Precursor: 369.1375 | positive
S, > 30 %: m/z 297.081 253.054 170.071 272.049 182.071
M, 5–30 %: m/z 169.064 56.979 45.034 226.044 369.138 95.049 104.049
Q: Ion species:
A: [M+H]+
Q: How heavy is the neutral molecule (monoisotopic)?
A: 368.1307
Q: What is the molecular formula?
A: C19H20N4O2S
Q: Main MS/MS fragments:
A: 297.081 C15H13N4OS+; 272.049 C13H10N3O2S+; 253.054 C13H9N4S+; 226.044 C12H8N3S+; 95.049 C6H7O+; 45.034 C2H5O+
Q: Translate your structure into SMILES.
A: CC1(C)COCCN1C(=O)c1csc(-c2cnn(-c3ccccc3)c2)n1
Q: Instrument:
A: Orbitrap ID-X, MSn scans merged into one pseudo-MS2
Q: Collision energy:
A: stepped or merged NCE 15/20/40/60
